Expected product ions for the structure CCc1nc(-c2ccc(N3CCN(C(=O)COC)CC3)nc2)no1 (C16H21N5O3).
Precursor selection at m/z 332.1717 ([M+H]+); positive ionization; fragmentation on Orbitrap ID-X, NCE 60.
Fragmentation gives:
High (above 30% of base peak)	217.109 [C11H13N4O+], 187.098 [C10H11N4+], 161.082 [C8H9N4+], 116.070 [C5H10NO2+], 56.049 [C3H6N+], 45.033 [C2H5O+]
Mid (5-30%)	243.124 [C13H15N4O+], 202.109 [C10H12N5+], 162.066 [C8H8N3O+], 135.066, 82.065 [C5H8N+], 57.033 [C3H5O+]
